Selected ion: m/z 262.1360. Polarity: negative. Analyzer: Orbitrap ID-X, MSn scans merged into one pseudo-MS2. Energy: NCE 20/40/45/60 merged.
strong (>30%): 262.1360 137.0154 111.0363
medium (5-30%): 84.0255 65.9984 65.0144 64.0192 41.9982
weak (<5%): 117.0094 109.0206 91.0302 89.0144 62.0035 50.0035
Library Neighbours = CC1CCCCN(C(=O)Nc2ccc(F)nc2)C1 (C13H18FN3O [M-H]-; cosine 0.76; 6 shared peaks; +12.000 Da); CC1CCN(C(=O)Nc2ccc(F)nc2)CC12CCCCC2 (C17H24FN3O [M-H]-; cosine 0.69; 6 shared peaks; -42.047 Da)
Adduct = [M-H]-
Formula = C14H18FN3O
Fragments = 137.0154 C6H2FN2O-; 111.0363 C5H4FN2-; 65.9984 C3NO-; 65.0144 C3HN2-; 41.9982 CNO-
Smiles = c1(F)ccc(NC(=O)N2CC3CCCC(C3)C2)cn1
